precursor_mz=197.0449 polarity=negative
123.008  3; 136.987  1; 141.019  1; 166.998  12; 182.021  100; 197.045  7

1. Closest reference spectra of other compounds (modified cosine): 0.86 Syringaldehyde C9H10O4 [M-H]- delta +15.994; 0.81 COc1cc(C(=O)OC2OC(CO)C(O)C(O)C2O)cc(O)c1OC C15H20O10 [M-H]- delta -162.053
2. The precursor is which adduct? [M-H]-
3. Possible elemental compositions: C7H12F2O2S (-2.2 ppm), C9H10O5 (-3.3 ppm), C10H11FOS (+3.6 ppm); 4 CHNOPSFCl formulas within 5 ppm
4. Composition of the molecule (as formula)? C9H10O5
5. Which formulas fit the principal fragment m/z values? 182.021 C8H6O5-; 166.998 C7H3O5-; 123.008 C6H3O3-
6. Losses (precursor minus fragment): CH3 (a methyl radical) to 182.021
7. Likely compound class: Benzenoids > Benzene and substituted derivatives
8. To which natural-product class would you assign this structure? Shikimates and Phenylpropanoids; Phenolic acids (C6-C1)
9. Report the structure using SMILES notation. COC(=O)c1cc(O)c(O)c(OC)c1
10. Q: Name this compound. m3OMG
11. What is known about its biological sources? Crinodendron hookerianum, Acer rubrum
12. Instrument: Orbitrap ID-X
13. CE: NCE 30%
